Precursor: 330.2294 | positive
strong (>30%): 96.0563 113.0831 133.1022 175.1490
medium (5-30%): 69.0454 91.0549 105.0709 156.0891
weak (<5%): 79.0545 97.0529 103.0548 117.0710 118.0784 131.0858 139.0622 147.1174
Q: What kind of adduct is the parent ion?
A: [M+H]+
Q: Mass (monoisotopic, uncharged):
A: 329.2216
Q: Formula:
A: C18H27N5O
Q: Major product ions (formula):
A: 175.1490 C13H19+, 156.0891 C5H10N5O+, 133.1022 C10H13+, 117.0710 C9H9+, 113.0831 C4H9N4+, 105.0709 C8H9+, 96.0563 C4H6N3+, 91.0549 C7H7+
Q: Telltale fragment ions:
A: 91.0549 = benzyl/tropylium
Q: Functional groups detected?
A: urea, benzene ring
Q: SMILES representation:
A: CC(C)c1ccc(C(NC(=O)NCc2ncn(C)n2)C(C)C)cc1
Q: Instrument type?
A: Bruker timsTOF Pro 2
Q: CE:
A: stepped 20/40/60 eV
Q: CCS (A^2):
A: 185.7
